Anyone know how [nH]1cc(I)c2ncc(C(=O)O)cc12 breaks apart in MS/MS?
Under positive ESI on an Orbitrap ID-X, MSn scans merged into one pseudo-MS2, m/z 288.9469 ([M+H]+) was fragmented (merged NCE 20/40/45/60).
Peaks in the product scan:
tall (> 30 %): 162.0422; 288.9468
medium (5–30 %): 116.0368; 117.0446; 118.0286; 118.0524; 134.0473; 145.0395
short (≤ 5 %): 91.0415; 149.0344
